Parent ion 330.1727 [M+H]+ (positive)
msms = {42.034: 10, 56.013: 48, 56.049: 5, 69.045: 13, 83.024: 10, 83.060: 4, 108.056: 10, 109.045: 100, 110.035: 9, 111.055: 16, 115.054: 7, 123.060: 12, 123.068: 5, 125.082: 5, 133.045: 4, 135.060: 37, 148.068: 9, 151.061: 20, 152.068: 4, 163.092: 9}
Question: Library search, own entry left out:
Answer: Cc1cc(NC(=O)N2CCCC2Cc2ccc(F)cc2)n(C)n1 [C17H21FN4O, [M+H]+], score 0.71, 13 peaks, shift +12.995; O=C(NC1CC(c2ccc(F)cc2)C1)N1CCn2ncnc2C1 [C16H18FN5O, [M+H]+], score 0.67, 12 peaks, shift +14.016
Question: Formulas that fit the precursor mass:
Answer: C9H22ClF2N9 (-0.2 ppm), C11H28ClN5O2S (+0.6 ppm), C17H20FN5O (+0.7 ppm), C15H25FN3O2P (-4.3 ppm), C12H20F5N5 (+4.7 ppm); 17 CHNOPSFCl formulas within 5 ppm
Question: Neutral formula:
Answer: C17H20FN5O
Question: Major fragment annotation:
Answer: 135.060 C9H8F+; 109.045 C7H6F+; 56.013 C2H2NO+
Question: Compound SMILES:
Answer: n1cnn2c1CN(C(=O)NCC1(Cc3ccc(F)cc3)CC1)CC2
Question: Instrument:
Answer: Orbitrap ID-X
Question: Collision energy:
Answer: NCE 60
